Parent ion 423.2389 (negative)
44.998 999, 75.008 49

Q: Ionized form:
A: [M+HCOO]-
Q: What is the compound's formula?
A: C22H34O5
Q: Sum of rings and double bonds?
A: 6
Q: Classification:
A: Prenol lipids / Diterpenoids
Q: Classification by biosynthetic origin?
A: Terpenoids; Diterpenoids
Q: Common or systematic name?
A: Pleuromutilin
Q: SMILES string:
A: O(C(=O)CO)C1CC(C)(C=C)C(O)C(C)C23CCC(=O)C2C1(C)C(C)CC3
Q: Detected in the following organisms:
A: Omphalina mutila
Q: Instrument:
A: Orbitrap ID-X
Q: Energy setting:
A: NCE 60%
